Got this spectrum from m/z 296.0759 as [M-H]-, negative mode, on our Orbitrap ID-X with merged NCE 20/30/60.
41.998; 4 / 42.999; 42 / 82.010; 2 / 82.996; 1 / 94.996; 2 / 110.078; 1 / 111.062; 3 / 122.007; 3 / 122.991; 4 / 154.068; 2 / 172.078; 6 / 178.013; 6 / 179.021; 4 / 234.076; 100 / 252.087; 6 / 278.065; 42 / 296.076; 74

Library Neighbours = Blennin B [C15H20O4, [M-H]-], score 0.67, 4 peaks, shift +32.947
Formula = C12H16BNO5S
Fragments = 278.065 C12H13BNO4S-, 252.087 C11H15BNO3S-, 234.076 C11H13BNO2S-, 178.013 C7H5BNO2S-, 172.078 C6H11BNO4-, 122.991 C6H3OS-, 42.999 BO2-, 41.998 CNO-
Groups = carboxylic acid; amide; thiophene
Smiles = c1ccc(CC(=O)NC2CCC(CC(=O)O)OB2O)s1
Name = Vaborbactam
